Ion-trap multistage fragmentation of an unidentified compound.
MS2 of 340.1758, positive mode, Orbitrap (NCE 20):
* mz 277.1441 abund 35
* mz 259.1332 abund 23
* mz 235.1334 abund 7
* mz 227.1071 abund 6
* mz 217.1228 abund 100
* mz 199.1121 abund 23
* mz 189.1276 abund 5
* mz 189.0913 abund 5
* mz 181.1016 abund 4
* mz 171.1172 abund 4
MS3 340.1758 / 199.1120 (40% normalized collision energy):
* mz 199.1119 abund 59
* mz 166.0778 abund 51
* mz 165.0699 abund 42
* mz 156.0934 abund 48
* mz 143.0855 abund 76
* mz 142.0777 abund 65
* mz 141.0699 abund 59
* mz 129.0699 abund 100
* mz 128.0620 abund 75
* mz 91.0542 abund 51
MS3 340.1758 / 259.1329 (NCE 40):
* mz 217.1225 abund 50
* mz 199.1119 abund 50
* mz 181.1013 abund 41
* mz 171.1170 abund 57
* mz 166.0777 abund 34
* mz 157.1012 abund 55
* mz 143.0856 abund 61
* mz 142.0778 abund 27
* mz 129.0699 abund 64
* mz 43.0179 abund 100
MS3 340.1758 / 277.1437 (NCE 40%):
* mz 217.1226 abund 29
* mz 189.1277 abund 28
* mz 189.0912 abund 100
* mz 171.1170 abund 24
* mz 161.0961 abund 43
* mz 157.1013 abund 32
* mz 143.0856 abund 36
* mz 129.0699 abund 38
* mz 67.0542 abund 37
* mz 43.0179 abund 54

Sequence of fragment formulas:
C17H26NO6+, minus C3H11NO5 gives C14H15O+
C17H26NO6+, minus CH7NO3 gives C16H19O3+
C17H26NO6+, minus CH5NO2 gives C16H21O4+
ADDUCT	[M+NH4]+
FORMULA	C17H22O6
SMILES	C=C1CCC2C(OC(=O)C2(O)COC(C)=O)C2C(=C)C(O)CC12
NAME	Solstitialin A 13-acetate
REPORTED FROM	Centaurea solstitialis
